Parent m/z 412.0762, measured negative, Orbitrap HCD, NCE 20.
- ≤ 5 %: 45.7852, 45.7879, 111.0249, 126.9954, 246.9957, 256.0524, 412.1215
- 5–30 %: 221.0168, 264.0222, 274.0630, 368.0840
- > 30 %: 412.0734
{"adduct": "[M-H]-", "formula": "C22H17ClFNO4", "smiles": "CC(NC(=O)c1cc(Cl)ccc1Oc1ccc(F)cc1)c1ccc(C(=O)O)cc1"}
